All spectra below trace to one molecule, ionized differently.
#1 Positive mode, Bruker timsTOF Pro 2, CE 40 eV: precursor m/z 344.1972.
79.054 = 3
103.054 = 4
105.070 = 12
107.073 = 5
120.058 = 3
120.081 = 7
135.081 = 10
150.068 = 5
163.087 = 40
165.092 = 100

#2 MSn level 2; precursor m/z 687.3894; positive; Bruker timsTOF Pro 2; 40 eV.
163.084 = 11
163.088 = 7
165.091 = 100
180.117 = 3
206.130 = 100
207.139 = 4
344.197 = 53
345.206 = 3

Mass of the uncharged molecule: 343.1899 from 344.1972 as [M+H]+; 343.1911 from 687.3894 as [2M+H]+.
Question: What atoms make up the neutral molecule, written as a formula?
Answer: C19H25N3O3
Question: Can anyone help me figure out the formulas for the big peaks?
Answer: from the [M+H]+ precursor, 165.092 C10H13O2+, 163.087 C9H11N2O+, 135.081 C9H11O+, 120.081 C8H10N+, 105.070 C8H9+
Question: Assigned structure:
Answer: COc1ccc(C(C)NC(=O)NCCc2ccc(C)nc2)c(OC)c1
